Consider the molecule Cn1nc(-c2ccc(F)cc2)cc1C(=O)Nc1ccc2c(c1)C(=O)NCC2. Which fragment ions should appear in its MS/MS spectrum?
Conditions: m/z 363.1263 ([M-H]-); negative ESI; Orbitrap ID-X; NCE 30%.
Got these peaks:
Minor (<5%): m/z 41.9980 [CNO-]
Intermediate (5-30%): m/z 54.0342 [C3H4N-] 120.0245 175.0662 [C10H8FN2-] 363.1240 [C20H16FN4O2-]
Dominant (>30%): m/z 187.0498 [C10H7N2O2-]
